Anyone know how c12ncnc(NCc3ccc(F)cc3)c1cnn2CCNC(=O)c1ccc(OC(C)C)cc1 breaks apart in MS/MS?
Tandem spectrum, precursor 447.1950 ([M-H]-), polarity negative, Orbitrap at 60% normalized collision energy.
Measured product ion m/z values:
Mz:242.085 ab:1.00 / Mz:133.039 ab:0.56 / Mz:285.128 ab:0.15 / Mz:119.036 ab:0.07 / Mz:268.101 ab:0.06 / Mz:321.147 ab:0.05 / Mz:283.112 ab:0.04 / Mz:162.055 ab:0.03 / Mz:240.069 ab:0.03 / Mz:106.028 ab:0.03
